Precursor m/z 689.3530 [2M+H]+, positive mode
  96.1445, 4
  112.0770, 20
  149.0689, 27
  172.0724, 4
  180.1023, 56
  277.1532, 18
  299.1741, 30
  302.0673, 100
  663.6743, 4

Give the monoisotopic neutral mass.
344.1736
Molecular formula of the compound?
C19H24N2O4
What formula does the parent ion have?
C38H49N4O8+
Interpreted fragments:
299.1741 C18H23N2O2+, 277.1532 C15H21N2O3+, 180.1023 C10H14NO2+, 112.0770 C6H10NO+
Q: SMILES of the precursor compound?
O=C(NC(Cc1ccccc1)C(=O)O)C1CCN(C(=O)C2CC2)CC1
Molecule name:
2-[(1-cyclopropanecarbonylpiperidin-4-yl)formamido]-3-phenylpropanoic acid
Instrument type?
Bruker timsTOF Pro 2
Energy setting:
60 eV
Collision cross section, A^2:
250.4
